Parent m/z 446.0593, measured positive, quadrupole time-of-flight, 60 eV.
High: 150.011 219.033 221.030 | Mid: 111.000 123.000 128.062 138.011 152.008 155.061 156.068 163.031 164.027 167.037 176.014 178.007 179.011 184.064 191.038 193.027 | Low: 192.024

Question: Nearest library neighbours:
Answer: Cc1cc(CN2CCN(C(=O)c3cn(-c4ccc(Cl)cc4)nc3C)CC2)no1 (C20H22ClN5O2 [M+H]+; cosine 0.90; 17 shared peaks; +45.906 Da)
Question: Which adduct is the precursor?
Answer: [M+H]+
Question: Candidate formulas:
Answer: C15H11ClF3N7O4 (+1.6 ppm), C20H14Cl2FN5O2 (+2.6 ppm), C24H8FN7S (-5.8 ppm), C23H7N7O4 (-8.8 ppm); 337 CHNOPSFCl formulas within 10 ppm
Question: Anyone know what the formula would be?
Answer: C20H14Cl2FN5O2
Question: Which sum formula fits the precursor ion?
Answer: C20H15Cl2FN5O2+
Question: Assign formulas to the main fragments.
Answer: 167.037 C8H8ClN2+, 155.061 C10H7N2+, 111.000 C6H4Cl+
Question: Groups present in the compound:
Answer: amide; benzene ring; pyrazole; aryl fluoride; aryl chloride
Question: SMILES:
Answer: Cc1nn(-c2ccc(Cl)cc2)cc1C(=O)NCc1noc(-c2ccc(Cl)cc2F)n1
